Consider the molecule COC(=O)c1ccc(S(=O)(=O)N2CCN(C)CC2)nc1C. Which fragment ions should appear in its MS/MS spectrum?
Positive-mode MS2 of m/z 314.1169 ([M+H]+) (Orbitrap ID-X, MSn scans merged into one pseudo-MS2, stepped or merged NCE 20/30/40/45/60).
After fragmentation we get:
peaks <- data.frame(mz = c(56.0494, 58.0651, 70.0651, 99.0917, 100.0995, 133.0760, 161.0711, 193.0973, 314.1168),
  intensity = c(63, 1000, 62, 130, 198, 20, 27, 35, 469),
  ion = c("C3H6N+", "C3H8N+", "C4H8N+", "C5H11N2+", "C5H12N2+", NA, NA, NA, "C13H20N3O4S+"))
